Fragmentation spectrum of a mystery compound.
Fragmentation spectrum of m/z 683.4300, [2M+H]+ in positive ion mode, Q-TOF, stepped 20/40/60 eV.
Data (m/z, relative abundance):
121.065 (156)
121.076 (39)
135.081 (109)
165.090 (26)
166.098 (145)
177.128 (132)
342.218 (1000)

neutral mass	341.2103
precursor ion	C40H55N6O4+
fragments	342.218 C20H28N3O2+; 166.098 C8H12N3O+; 121.065 C8H9O+
formula	C20H27N3O2
rdbe	9
groups	methoxy; urea; benzene ring; pyridine
smiles	COc1ccccc1C(NC(=O)N(C)Cc1ccncc1)C(C)(C)C
